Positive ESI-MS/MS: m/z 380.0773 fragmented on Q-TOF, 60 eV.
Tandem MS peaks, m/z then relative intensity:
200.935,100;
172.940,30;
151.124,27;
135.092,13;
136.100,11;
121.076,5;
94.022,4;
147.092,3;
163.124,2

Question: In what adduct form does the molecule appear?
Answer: [M+H]+
Question: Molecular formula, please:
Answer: C17H19BrFN3O
Question: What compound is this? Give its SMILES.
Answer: CC(C)c1nc2c(n1C)CCN(C(=O)c1cc(Br)ccc1F)C2
